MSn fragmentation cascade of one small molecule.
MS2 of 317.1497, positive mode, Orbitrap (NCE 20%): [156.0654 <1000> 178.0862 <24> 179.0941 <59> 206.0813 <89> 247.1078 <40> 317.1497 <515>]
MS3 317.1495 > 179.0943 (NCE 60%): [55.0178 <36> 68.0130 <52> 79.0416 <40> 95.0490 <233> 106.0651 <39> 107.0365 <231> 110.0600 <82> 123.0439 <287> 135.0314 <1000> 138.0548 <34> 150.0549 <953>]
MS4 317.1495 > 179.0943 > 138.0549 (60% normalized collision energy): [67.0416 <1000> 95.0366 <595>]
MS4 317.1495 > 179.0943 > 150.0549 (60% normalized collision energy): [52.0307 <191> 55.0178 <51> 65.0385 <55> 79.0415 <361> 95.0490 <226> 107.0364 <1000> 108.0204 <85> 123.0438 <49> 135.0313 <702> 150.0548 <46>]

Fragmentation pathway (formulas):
C17H21N2O4+ -(C7H8NO2)-> C10H13NO2+ -(C3H5)-> C7H8NO2+
C17H21N2O4+ -(C7H8NO2)-> C10H13NO2+ -(C2H5)-> C8H8NO2+
Question: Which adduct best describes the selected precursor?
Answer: [M+H]+
Question: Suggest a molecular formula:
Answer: C17H20N2O4
Question: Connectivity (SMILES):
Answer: CCCc1nc(C(=O)N2CC(C)Oc3ccc(OC)cc32)co1
